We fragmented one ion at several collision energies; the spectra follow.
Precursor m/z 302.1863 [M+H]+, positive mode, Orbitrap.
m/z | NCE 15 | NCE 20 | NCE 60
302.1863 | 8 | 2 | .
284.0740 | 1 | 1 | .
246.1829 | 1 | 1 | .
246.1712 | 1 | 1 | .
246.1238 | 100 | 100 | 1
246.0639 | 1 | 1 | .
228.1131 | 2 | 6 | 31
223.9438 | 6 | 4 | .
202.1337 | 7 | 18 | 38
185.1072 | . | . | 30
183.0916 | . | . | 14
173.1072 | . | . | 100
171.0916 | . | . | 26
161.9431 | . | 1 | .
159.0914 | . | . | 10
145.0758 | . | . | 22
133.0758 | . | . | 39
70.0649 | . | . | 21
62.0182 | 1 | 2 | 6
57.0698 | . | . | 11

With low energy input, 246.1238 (C13H16N3O2+) is the prominent product ion; with high energy input, 173.1072 (C11H13N2+) is.
{"fragments": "246.1238 C13H16N3O2+, 228.1131 C13H14N3O+, 202.1337 C12H16N3+, 185.1072 C12H13N2+, 183.0916 C12H11N2+, 173.1072 C11H13N2+, 171.0916 C11H11N2+, 145.0758 C9H9N2+", "formula": "C17H23N3O2", "smiles": "Cn1c(C2CCN(C(=O)OC(C)(C)C)C2)nc2ccccc21"}
